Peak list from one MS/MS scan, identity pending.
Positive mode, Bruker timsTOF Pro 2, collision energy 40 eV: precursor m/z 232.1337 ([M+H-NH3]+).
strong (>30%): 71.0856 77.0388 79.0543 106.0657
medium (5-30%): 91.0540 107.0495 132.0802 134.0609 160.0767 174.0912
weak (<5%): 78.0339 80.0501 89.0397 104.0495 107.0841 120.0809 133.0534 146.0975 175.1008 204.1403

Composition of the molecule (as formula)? C14H20N2O2
Assigned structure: CCC(C)(C)C(=O)Nc1ccc(C)c(C(N)=O)c1
